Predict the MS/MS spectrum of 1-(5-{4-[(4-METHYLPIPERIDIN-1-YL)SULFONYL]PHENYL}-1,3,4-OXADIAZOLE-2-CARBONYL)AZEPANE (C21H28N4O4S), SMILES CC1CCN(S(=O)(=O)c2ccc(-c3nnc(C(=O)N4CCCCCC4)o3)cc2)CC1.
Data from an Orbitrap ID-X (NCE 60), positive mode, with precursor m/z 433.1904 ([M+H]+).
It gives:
**S (above 30% of base peak)** 55.0540 [C4H7+]; 83.0851 [C6H11+]; 98.0960 [C6H12N+]; 126.0910 [C7H12NO+]
